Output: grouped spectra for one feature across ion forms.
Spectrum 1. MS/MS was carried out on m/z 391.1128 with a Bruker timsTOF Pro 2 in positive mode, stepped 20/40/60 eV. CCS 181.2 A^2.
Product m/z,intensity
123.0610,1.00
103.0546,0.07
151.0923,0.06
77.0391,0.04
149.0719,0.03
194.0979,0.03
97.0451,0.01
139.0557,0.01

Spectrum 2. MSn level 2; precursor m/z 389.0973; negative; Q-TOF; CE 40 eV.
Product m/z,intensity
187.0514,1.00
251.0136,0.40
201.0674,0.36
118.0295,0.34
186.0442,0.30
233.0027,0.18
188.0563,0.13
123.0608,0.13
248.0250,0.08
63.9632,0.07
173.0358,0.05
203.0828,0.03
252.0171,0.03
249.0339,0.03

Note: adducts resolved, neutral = 390.1055 from 391.1128 as [M+H]+, 390.1046 from 389.0973 as [M-H]-.
Formula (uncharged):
C19H19FN2O4S
Fragment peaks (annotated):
from the [M-H]- precursor, 233.0027 C10H5N2O3S-, 201.0674 C11H9N2O2-, 187.0514 C10H7N2O2-, 123.0608 C8H8F-, 63.9632 O2S-
Which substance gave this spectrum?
5-{1-[(4-fluoro-2-methylphenyl)methanesulfonyl]ethyl}-3-(4-methoxyphenyl)-1,2,4-oxadiazole
Assigned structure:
COc1ccc(-c2noc(C(C)S(=O)(=O)Cc3ccc(F)cc3C)n2)cc1
